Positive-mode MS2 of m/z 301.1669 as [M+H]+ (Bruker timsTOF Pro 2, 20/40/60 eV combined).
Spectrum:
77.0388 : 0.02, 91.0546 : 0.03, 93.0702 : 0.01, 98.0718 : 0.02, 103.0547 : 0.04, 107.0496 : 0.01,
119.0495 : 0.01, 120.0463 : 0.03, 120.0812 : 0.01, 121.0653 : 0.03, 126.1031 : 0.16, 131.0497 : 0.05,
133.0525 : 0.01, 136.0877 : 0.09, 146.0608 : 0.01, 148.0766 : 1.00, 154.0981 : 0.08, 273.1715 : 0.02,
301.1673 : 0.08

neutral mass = 300.1586
precursor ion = C16H21N4O2+
fragments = 148.0766 C9H10NO+; 136.0877 C7H10N3+; 126.1031 C6H12N3+
diagnostic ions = 91.0546 = benzyl/tropylium
formula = C16H20N4O2
rdbe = 9
groups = amide, secondary amine, benzene ring, pyrazole
smiles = CCc1cc(NC(=O)C2NCCOc3ccccc32)nn1C
